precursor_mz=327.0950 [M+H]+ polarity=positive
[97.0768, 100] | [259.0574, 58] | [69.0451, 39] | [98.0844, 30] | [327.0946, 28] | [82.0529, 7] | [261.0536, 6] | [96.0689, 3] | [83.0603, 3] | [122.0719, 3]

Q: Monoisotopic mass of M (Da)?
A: 326.0871
Q: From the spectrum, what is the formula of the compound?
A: C13H18N4O2S2
Q: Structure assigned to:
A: 2-(1H-imidazol-2-yl)-1-methyl-4-[(5-methylthiophen-2-yl)sulfonyl]piperazine
Q: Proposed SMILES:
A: Cc1ccc(S(=O)(=O)N2CCN(C)C(c3ncc[nH]3)C2)s1
Q: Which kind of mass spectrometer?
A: Bruker timsTOF Pro 2
Q: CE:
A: stepped 20/40/60 eV
Q: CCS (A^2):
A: 169.3
